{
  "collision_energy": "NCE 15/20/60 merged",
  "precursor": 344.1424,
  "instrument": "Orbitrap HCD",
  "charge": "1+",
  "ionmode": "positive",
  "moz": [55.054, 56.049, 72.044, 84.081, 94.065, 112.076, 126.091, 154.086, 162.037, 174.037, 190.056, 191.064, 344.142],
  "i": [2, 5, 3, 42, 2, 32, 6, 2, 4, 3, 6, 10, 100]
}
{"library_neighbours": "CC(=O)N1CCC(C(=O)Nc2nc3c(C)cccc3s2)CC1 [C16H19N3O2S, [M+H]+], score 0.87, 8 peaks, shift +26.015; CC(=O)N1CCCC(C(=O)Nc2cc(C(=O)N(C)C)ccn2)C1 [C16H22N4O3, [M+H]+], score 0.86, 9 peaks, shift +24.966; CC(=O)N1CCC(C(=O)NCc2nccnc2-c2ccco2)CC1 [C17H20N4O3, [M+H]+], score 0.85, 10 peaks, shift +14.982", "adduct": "[M+H]+", "neutral_mass": "343.1354", "formula": "C18H21N3O2S", "fragments": "191.064 C10H11N2S+; 112.076 C6H10NO+; 84.081 C5H10N+", "smiles": "CC(=O)N1CCC(C(=O)NCc2ccnc(-c3cccs3)c2)CC1"}
